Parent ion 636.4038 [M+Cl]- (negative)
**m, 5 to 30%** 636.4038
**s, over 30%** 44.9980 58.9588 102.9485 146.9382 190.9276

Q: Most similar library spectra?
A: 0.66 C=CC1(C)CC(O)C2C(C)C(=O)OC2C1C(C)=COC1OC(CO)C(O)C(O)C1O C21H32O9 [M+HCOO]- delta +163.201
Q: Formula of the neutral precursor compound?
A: C36H59NO6
Q: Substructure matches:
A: ester; alcohol; primary amine; steroid-type tetracycle
Q: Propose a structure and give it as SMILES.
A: C=C(C)C1CCC2(C(=O)OCC(N)(CO)CO)CCC3(C)C(CCC4C5(C)CCC(OC(C)=O)C(C)(C)C5CCC43C)C12
Q: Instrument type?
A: Orbitrap ID-X, MSn scans merged into one pseudo-MS2
Q: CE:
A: merged NCE 20/30/40/60
